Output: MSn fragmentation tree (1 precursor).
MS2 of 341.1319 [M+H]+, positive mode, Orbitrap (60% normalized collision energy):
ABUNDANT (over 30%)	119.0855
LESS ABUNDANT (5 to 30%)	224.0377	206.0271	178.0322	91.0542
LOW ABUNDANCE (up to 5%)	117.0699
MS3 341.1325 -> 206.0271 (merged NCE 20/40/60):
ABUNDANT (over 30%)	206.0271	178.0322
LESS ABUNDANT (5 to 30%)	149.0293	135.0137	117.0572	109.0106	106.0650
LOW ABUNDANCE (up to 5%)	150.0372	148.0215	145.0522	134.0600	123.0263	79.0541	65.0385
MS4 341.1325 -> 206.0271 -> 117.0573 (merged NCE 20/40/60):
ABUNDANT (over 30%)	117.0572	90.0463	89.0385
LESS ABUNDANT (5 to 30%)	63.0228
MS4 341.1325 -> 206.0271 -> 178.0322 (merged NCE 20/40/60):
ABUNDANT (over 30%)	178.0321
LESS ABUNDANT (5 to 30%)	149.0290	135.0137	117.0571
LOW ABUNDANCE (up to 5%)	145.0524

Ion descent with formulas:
C19H21N2O2S+ -(C9H13N)-> C10H8NO2S+ -(C2HO2S)-> C8H7N+
C19H21N2O2S+ -(C9H13N)-> C10H8NO2S+ -(CO)-> C9H8NOS+
Which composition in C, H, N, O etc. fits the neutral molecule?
C19H20N2O2S
Translate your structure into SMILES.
Cc1ccc(C)c(CNC(=O)c2c(C)sc3ccn(C)c(=O)c23)c1
Give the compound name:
N-[(2,5-DIMETHYLPHENYL)METHYL]-2,5-DIMETHYL-4-OXO-4H,5H-THIENO[3,2-C]PYRIDINE-3-CARBOXAMIDE
